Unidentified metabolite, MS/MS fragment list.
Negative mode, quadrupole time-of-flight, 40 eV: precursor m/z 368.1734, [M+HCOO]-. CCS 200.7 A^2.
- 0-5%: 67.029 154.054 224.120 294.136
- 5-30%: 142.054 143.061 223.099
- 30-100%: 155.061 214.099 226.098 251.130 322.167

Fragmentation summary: 251.130 C15H15N4-; 214.099 C12H12N3O-; 155.061 C10H7N2-. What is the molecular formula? C18H21N5O. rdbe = 11. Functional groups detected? amide; benzene ring; pyridine; pyrazole. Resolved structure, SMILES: CCNC(=O)c1cc(NCc2ccnn2CC)nc2ccccc12.
